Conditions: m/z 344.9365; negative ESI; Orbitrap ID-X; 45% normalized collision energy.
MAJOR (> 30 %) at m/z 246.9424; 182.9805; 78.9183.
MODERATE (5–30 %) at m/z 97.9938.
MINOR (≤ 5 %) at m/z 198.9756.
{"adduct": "[M-H]-", "neutral_mass": "345.9445", "formula": "C11H11BrN2O2S2", "fragments": "246.9424 C8H8BrO2S-; 97.9938 C3H2N2S-; 78.9183 Br-", "diagnostic_ions": "78.9183 = bromide", "smiles": "Cc1cc(S(=O)(=O)Nc2nccs2)c(C)cc1Br"}
